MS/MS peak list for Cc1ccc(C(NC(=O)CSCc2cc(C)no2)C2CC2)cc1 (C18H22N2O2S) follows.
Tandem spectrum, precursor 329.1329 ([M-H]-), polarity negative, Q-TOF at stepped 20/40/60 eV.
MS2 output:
101.007 (100), 202.123 (72, C13H16NO-), 242.118 (53), 329.133 (38, C18H21N2O2S-), 295.144 (11), 108.046 (7, C6H6NO-), 232.081 (7, C13H14NOS-), 134.024 (4)
Ion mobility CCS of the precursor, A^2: 182.2
